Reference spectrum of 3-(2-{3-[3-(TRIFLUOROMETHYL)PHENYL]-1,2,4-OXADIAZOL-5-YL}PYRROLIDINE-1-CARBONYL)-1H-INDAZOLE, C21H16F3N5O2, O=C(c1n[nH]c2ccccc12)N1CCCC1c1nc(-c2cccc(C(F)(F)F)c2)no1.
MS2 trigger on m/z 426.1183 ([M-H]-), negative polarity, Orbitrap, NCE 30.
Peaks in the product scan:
S [30-100%] | 117.046, 184.088, 212.083
M [5-30%] | 41.998, 142.041, 161.036, 426.119
W [0-5%] | 160.052, 184.052, 265.060
